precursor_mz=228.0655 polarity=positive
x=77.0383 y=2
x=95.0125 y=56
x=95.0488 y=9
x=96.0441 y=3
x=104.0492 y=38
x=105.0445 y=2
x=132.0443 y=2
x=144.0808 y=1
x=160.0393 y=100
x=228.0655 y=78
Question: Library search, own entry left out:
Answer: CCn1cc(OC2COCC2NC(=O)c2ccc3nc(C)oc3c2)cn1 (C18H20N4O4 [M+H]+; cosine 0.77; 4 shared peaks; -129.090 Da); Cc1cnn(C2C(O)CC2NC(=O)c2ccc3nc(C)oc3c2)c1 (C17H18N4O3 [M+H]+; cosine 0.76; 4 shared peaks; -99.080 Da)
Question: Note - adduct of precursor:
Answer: [M+H-H2O]+
Question: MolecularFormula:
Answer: C13H11NO4
Question: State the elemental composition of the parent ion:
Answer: C13H10NO3+
Question: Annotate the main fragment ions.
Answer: 160.0393 C9H6NO2+; 104.0492 C7H6N+; 95.0125 C5H3O2+
Question: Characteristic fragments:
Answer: 77.0383 = phenyl
Question: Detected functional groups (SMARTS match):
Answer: carboxylic acid; amide; benzene ring; furan
Question: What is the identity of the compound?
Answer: 2-(furan-2-amido)-3-methylbenzoic acid
Question: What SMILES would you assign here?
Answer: Cc1cccc(C(=O)O)c1NC(=O)c1ccco1
Question: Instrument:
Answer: Orbitrap ID-X
Question: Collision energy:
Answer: stepped or merged NCE 20/30/60
